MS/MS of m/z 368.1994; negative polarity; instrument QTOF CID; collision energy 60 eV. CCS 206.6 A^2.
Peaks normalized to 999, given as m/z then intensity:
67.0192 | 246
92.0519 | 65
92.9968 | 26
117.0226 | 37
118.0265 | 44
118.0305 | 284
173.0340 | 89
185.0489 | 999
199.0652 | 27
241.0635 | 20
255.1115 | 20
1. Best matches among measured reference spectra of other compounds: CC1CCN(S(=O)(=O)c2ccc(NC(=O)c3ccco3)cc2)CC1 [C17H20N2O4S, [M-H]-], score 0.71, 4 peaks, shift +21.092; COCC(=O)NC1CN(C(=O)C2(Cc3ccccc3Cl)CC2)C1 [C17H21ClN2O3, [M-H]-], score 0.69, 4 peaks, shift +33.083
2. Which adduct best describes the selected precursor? [M-H]-
3. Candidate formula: C21H27N3O3
4. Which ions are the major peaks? 185.0489 C11H7NO2-; 118.0305 C7H4NO-; 67.0192 C4H3O-
5. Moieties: amide, tertiary amine, benzene ring, furan
6. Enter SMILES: CN(C)C1(CNC(=O)c2ccc(NC(=O)c3ccco3)cc2)CCCCC1
